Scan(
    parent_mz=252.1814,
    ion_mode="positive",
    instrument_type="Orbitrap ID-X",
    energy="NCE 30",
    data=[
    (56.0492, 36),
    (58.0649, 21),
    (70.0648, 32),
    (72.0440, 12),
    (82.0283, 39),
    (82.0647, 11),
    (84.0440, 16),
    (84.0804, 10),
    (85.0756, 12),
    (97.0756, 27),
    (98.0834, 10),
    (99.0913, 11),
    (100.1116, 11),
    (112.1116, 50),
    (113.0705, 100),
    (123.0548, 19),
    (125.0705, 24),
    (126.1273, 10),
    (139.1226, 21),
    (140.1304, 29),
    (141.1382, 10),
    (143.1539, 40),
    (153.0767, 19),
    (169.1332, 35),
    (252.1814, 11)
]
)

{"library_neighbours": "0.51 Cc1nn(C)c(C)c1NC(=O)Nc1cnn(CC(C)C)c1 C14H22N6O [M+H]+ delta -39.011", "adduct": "[M+H]+", "formula": "C12H21N5O", "precursor_ion": "C12H22N5O+", "smiles": "CC(C)C1CN(C)CCN1C(=O)c1cnnn1C"}
